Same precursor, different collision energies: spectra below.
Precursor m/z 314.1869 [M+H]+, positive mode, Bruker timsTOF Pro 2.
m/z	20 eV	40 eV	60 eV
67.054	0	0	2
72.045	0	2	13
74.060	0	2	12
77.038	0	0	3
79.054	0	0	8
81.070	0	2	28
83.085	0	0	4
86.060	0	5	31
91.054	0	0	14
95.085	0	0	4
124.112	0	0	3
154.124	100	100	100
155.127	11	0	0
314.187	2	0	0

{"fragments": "154.124 C9H16NO+, 91.054 C7H7+, 86.060 C4H8NO+, 81.070 C6H9+, 74.060 C3H8NO+, 72.045 C3H6NO+", "formula": "C18H23N3O2", "smiles": "c1ccc(Cc2noc(CN3CCOC4CCCCC43)n2)cc1"}
